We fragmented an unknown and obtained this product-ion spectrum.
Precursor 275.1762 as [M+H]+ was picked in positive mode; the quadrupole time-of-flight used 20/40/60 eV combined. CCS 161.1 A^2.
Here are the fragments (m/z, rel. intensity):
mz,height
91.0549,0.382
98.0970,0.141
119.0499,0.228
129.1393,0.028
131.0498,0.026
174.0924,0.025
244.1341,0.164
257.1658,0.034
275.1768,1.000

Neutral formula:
C16H22N2O2
Known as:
{[1-(2,3-dihydro-1-benzofuran-3-carbonyl)piperidin-3-yl]methyl}(methyl)amine
Output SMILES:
CNCC1CCCN(C(=O)C2COc3ccccc32)C1
